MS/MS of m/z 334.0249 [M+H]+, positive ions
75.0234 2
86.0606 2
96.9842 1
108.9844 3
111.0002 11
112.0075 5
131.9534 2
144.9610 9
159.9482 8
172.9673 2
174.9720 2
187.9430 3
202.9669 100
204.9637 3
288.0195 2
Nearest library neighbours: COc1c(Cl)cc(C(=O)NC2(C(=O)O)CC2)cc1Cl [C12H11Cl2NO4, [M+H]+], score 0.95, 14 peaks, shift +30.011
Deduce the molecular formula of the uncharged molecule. C13H13Cl2NO5
Which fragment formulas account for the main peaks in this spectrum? 202.9669 C8H5Cl2O2+; 144.9610 C6H3Cl2+; 111.0002 C6H4Cl+
Which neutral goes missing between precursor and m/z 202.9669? C5H9NO3
Functional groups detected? carboxylic acid, amide, methoxy, benzene ring, morpholine, aryl chloride
Which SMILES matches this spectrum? COc1c(Cl)cc(C(=O)N2CCOCC2C(=O)O)cc1Cl
Instrument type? Bruker timsTOF Pro 2
Which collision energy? stepped 20/40/60 eV
CCS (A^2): 170.9
